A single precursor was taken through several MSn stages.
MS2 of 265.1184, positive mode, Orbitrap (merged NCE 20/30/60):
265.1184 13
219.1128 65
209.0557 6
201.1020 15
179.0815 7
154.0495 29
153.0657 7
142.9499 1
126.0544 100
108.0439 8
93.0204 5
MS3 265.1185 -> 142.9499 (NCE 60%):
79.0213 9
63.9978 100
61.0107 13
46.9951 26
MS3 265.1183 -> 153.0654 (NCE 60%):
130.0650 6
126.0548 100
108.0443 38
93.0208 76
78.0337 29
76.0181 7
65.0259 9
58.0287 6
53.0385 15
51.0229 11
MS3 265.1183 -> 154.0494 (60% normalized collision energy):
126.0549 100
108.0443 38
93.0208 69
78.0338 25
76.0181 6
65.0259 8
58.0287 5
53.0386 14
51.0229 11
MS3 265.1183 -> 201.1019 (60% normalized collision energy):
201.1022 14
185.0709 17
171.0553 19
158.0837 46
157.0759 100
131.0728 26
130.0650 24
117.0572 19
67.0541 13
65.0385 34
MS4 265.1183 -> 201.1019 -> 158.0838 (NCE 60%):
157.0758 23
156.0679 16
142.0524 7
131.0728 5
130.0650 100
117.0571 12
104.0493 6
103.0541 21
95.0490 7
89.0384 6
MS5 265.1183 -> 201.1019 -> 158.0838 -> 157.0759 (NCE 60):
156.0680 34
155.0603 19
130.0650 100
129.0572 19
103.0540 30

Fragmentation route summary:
C13H17N2O4+ -(C6H8O2)-> C7H9N2O2+
C13H17N2O4+ -(C6H9NO)-> C7H8NO3+
C13H17N2O4+ -(CH4O3)-> C12H13N2O+ -(C2H3O)-> C10H10N2+ -(H)-> C10H9N2+
Ion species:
[M+H]+
Top-ranked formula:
C13H16N2O4
Annotated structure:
COc1ccnc(C(=O)NC(CC2CC2)C(=O)O)c1
